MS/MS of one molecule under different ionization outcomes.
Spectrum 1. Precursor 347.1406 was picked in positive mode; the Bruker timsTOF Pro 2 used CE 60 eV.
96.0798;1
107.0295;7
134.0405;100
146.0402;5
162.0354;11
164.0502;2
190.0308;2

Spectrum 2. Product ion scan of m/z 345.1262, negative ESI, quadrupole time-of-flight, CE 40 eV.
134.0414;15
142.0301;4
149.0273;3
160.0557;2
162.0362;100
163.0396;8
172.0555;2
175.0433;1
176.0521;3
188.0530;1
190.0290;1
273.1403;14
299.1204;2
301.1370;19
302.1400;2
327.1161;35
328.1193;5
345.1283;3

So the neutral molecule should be 346.1333 from 347.1406 as [M+H]+; 346.1335 from 345.1262 as [M-H]-.
{"formula": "C18H19FN2O4", "fragments": "from the [M+H]+ precursor, 162.0354 C9H5FNO+; 146.0402 C9H5FN+; 134.0405 C8H5FN+", "smiles": "O=C(O)CCC1CCCN(C(=O)c2cc(=O)[nH]c3cc(F)ccc23)C1"}
